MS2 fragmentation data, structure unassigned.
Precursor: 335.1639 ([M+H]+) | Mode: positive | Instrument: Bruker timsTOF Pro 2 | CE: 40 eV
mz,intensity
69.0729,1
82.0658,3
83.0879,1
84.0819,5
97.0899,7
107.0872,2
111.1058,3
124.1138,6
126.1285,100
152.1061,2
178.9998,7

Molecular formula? C17H23ClN4O
Enter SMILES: CCN1CCC(N(C)C(=O)c2cc3cc(Cl)ccn3n2)C(C)C1
